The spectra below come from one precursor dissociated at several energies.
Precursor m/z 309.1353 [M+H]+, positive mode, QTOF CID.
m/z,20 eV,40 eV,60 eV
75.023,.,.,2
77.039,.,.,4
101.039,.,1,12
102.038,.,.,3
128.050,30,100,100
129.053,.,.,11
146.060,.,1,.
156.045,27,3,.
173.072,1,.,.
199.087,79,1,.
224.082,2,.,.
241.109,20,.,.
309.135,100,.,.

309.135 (C17H17N4O2+) dominates at low energy and 128.050 (C9H6N+) at high energy.
Determine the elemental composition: C17H16N4O2. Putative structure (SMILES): c12ccccc1nc(C(=O)N(C)Cc1noc(C3CC3)n1)cc2. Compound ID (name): N-[(5-cyclopropyl-1,2,4-oxadiazol-3-yl)methyl]-N-methylquinoline-2-carboxamide.
